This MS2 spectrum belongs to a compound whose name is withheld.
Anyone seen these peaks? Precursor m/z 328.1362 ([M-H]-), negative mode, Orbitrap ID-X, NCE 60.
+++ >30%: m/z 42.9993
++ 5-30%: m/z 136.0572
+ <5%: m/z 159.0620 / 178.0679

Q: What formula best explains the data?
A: C17H20BNO5
Q: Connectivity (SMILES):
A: O=C(NC(Cc1coc2ccccc12)B(O)O)C1CC2CCC1O2
